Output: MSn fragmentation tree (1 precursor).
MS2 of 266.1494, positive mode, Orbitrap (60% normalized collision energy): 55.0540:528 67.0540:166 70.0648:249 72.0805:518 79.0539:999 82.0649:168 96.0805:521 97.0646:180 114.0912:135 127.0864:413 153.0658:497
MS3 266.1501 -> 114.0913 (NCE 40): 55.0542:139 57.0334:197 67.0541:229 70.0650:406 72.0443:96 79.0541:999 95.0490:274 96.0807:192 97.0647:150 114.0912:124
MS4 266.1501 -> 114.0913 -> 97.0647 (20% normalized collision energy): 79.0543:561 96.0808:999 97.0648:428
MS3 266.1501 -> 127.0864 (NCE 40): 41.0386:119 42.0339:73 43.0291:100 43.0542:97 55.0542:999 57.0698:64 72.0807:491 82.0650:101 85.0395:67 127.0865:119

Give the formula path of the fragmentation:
C13H20N3O3+ -(C7H8N2O2)-> C6H12NO+ -(H3N)-> C6H9O+
C13H20N3O3+ -(C7H9NO2)-> C6H11N2O+
Adduct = [M+H]+
Formula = C13H19N3O3
Smiles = N(C(=O)NC1CC2CCC1O2)c1cc(C(C)C)on1
